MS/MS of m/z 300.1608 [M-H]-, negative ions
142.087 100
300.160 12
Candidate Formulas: C18H23NO3 (+0.9 ppm), C11H20FN7O2 (+6.1 ppm), C16H20FN5 (-7.3 ppm); 17 CHNOPSFCl formulas within 10 ppm
Formula: C18H23NO3
Smiles: CC1(C(=O)O)CCCN(C(=O)Cc2ccc3c(c2)CCC3)C1
Instrument: Bruker timsTOF Pro 2
Collision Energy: 20 eV
Ccs: 191.8
